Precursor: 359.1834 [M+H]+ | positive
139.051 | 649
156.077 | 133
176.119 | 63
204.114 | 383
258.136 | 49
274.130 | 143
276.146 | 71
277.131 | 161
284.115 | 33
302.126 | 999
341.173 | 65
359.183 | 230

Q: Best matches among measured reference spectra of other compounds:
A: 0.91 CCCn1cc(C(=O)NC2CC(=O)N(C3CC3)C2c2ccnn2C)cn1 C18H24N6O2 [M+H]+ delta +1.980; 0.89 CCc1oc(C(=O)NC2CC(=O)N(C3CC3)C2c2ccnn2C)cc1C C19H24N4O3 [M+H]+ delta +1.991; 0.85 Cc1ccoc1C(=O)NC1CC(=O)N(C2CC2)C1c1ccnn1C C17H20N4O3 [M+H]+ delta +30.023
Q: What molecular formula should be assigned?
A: C17H22N6O3
Q: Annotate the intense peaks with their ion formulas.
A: 302.126 C14H16N5O3+, 204.114 C11H14N3O+, 139.051 C6H7N2O2+
Q: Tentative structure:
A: COc1cc(C(=O)NC2CC(=O)N(C3CC3)C2c2ccnn2C)nn1C
Q: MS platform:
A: Bruker timsTOF Pro 2
Q: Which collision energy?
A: 20 eV
Q: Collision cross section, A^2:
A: 193.0
